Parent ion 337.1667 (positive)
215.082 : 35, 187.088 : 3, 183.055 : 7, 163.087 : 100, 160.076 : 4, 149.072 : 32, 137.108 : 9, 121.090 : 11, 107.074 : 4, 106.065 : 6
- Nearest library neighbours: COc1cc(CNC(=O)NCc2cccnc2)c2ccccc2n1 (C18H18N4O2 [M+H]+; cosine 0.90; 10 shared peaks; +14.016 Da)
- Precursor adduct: [M+H]+
- Which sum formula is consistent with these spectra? C19H20N4O2
- Assign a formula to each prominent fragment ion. 215.082 C12H11N2O2+; 163.087 C9H11N2O+; 149.072 C8H9N2O+
- Substructure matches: methoxy, urea, benzene ring, pyridine
- Any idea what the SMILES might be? n1cc(CNC(=O)NCc2cc(OC)nc3ccccc23)ccc1C
- MS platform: Bruker timsTOF Pro 2
- Collision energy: 40 eV
- Collision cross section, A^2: 172.3
